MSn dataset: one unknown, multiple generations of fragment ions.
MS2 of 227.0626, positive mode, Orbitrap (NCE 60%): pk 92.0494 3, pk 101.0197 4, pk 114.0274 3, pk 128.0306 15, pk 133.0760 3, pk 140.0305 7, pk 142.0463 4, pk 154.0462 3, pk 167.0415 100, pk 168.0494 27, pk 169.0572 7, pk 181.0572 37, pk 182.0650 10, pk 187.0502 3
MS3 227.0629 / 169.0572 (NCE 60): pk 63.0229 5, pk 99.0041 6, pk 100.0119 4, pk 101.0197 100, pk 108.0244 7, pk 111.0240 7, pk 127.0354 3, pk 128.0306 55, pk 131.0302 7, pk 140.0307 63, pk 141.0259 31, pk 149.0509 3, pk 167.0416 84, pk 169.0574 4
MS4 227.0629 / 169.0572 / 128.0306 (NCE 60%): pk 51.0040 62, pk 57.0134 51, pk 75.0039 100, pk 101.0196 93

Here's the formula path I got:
C10H9F2N2O2+, minus C2H2O2 gives C8H7F2N2+, minus C2H3N gives C6H4F2N+
1. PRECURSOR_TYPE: [M+H]+
2. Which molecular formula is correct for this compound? C10H8F2N2O2
3. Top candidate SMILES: Cc1nc2cc(F)c(F)cc2n1CC(=O)O
4. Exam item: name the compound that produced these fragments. 2-(5,6-difluoro-2-methyl-1H-1,3-benzodiazol-1-yl)acetic acid
